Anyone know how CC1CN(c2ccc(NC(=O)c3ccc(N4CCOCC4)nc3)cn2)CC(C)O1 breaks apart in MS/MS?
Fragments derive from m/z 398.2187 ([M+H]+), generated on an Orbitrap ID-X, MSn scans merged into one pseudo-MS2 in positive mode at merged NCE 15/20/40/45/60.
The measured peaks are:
78.034 4
86.060 4
135.043 2
136.076 3
147.055 3
150.103 2
151.087 3
176.082 11
191.082 100
216.113 2
234.124 2
340.176 6
398.218 51
